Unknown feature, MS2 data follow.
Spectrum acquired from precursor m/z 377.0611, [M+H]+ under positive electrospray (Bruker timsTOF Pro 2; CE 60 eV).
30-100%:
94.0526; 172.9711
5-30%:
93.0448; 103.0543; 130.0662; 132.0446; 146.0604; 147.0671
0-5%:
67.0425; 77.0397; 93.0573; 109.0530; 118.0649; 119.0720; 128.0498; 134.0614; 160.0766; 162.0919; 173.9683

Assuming [M+H]+, subtracting the adduct gives 377.0611 - 1.0073 = 376.0538 Da for the neutral.
Allowing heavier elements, C16H17BrN4O2 fits at +0.9 ppm (RDBE 10).
Diagnostic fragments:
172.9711 C5H6BrN2+, loss of C11H12N2O2
146.0604 C9H8NO+, loss of C7H10BrN3O
132.0446 C8H6NO+, loss of C8H12BrN3O
130.0662 C9H8N+, loss of C7H10BrN3O2
94.0526 C5H6N2+, loss of C11H12BrN2O2
93.0448 C5H5N2+, loss of C11H13BrN2O2
Formula C16H17BrN4O2 - structure n1cc(C(NC(=O)Nc2ccncc2Br)C2CC2)ccc1OC.
